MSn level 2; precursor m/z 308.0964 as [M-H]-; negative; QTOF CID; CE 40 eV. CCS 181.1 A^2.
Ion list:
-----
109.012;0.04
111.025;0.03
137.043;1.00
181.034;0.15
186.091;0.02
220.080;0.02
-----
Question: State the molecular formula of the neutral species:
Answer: C15H19NO4S
Question: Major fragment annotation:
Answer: 181.034 C9H9O2S-; 137.043 C8H9S-; 109.012 C6H5S-
Question: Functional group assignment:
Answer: carboxylic acid, amide, morpholine, thiophene
Question: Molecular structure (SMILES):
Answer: O=C(O)CC1CN(C(=O)c2csc3c2CCCC3)CCO1
